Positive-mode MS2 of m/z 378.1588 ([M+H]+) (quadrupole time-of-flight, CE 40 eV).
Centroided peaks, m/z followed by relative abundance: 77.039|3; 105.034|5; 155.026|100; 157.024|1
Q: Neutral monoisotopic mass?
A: 377.1506
Q: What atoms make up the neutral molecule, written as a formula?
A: C19H24ClN3O3
Q: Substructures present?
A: amide; methoxy; benzene ring; pyrazole; aryl chloride
Q: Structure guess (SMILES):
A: COc1ccc(CN(C)C(=O)c2nn(C)c3c2CC(C)OC3C)cc1Cl
